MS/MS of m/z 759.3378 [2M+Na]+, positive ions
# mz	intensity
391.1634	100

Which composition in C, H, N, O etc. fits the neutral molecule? C21H24N2O4
Precursor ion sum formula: C42H48N4NaO8+
Instrument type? Bruker timsTOF Pro 2
Energy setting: 20/40/60 eV combined
CCS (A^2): 282.8
